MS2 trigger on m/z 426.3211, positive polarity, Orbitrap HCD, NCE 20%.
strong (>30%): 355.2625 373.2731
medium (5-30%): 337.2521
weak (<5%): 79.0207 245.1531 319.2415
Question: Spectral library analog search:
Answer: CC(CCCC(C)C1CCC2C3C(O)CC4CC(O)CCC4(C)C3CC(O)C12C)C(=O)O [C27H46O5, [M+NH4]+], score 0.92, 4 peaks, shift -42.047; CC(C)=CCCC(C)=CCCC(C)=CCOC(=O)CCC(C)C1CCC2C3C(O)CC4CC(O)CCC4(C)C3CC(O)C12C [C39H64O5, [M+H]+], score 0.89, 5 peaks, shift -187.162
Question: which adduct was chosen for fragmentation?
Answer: [M+NH4]+
Question: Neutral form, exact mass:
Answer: 408.2876
Question: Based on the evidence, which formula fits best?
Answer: C24H40O5
Question: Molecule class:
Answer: Bile acids, alcohols and derivatives
Question: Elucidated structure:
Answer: CC(CCC(=O)O)C1CCC2C3C(O)CC4CC(O)CCC4(C)C3CC(O)C12C
Question: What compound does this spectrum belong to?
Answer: cholic acid
